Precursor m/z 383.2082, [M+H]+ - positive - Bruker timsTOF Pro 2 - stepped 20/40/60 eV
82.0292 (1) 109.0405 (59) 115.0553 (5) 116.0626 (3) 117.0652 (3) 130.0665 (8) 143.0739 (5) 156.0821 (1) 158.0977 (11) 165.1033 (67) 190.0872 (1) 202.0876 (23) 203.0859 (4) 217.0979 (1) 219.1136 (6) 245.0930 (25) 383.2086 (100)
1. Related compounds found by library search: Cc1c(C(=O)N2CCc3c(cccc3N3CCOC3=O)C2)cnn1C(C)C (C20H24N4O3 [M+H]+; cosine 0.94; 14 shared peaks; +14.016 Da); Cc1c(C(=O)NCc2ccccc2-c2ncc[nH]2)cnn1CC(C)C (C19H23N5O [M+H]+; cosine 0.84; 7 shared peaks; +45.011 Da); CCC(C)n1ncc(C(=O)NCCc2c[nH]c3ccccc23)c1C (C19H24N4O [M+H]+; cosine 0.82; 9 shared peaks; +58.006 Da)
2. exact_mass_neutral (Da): 382.2005
3. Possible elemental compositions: C14H32ClN6O2P (-1.0 ppm), C21H26N4O3 (+1.1 ppm), C17H32ClFN2O4 (-6.6 ppm), C17H22N10O (+8.2 ppm); 60 CHNOPSFCl formulas within 10 ppm
4. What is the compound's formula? C21H26N4O3
5. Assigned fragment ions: 245.0930 C13H13N2O3+; 219.1136 C12H15N2O2+; 202.0876 C12H12NO2+; 165.1033 C9H13N2O+; 158.0977 C11H12N+; 143.0739 C10H9N+; 130.0665 C9H8N+; 109.0405 C5H5N2O+
6. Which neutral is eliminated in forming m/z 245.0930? C8H14N2
7. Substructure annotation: amide; carbamate; benzene ring; pyrazole
8. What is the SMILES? Cc1c(C(=O)N2CCc3c(cccc3N3CCOC3=O)C2)cnn1CC(C)C
